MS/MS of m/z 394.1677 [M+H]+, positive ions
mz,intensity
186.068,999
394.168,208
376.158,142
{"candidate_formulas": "C21H20FN5O2 (+0.8 ppm), C16H21ClFN9 (+3.0 ppm), C21H25F2NO2S (+7.7 ppm), C14H27ClF3N3O4 (-9.7 ppm), C16H26ClF2N5S (+9.8 ppm); 101 CHNOPSFCl formulas within 10 ppm", "formula": "C21H20FN5O2", "smiles": "Cn1cnc(-c2ccc(C(=O)NC3CCN(Cc4ccc(F)cc4)C3=O)cc2)n1", "instrument": "Bruker timsTOF Pro 2", "collision_energy": "20 eV", "ccs": "202.5"}
